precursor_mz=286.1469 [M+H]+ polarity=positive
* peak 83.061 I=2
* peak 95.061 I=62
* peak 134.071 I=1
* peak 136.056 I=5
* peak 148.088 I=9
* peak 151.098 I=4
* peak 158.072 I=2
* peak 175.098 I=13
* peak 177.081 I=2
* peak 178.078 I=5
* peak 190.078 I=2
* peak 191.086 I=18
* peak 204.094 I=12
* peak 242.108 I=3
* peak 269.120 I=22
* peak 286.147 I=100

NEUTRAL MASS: 285.1390
CANDIDATE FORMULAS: C9H24ClN5OS (+2.2 ppm), C15H16FN5 (+2.3 ppm), C14H21ClFN3 (-4.1 ppm), C7H20FN7O2S (+4.6 ppm); 22 CHNOPSFCl formulas within 10 ppm
FORMULA: C15H16FN5
FRAGMENTS: 269.120 C15H14FN4+, 175.098 C9H11N4+, 95.061 C5H7N2+
SMILES: Cc1c(NCc2ccnn2C)cnn1-c1ccccc1F
INSTRUMENT: Bruker timsTOF Pro 2
COLLISION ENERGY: 20 eV
CCS: 166.0
